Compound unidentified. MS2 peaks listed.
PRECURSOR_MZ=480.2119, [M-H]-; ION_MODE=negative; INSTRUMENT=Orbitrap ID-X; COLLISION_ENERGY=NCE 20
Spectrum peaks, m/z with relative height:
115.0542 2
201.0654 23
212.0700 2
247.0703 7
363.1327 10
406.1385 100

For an [M-H]- ion, the uncharged species has mass 480.2119 + 1.0073 = 481.2192 Da.
There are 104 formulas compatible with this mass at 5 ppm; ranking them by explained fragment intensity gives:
C19H28FN9O5 -1.2 ppm, 100%
C18H34F2N7O2PS -1.8 ppm, 100%
C26H31N3O6 -4.4 ppm, 100%
Equal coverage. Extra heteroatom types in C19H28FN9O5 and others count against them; C26H31N3O6 stands (-4.4 ppm, RDBE 13).
Annotated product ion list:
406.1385 C22H20N3O5-, loss of C4H10O
363.1327 C21H19N2O4-, loss of C5H11NO2
247.0703 C12H11N2O4-, loss of C14H19NO2
201.0654 C11H9N2O2-, loss of C15H21NO4
The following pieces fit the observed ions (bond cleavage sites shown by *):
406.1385 *C(=O)N1Cc2ccccc2CC1C(=O)NC(C)C(=O)Nc1ccc2c(c1)OCCO2
363.1327 *Cc1ccccc1CC(*)C(=O)NC(C)C(=O)Nc1ccc2c(c1)OCCO2
247.0703 *C(=O)NC(C)C(=O)Nc1ccc2c(c1)OCCO2
201.0654 *NC(=O)C1Cc2ccccc2CN1C(*)=O
The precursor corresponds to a C26H31N3O6 species with structure c12ccc(NC(=O)C(C)NC(=O)C3Cc4ccccc4CN3C(=O)OC(C)(C)C)cc1OCCO2.
Structural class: Carboxylic acids and derivatives / Amino acids, peptides, and analogues
